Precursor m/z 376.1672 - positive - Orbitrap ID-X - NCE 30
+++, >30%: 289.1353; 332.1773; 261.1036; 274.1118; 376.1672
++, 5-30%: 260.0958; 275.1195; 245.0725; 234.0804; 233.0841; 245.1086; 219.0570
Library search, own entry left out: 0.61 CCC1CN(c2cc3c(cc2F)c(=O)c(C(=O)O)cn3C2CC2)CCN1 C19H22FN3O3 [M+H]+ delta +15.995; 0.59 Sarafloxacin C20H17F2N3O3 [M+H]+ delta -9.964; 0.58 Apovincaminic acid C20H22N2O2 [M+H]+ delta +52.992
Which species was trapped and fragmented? [M+H]+
Top-ranked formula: C19H22FN3O4
State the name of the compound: Gatifloxacin
What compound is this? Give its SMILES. COc1c(N2CCNC(C)C2)c(F)cc2c(=O)c(C(=O)O)cn(C3CC3)c12
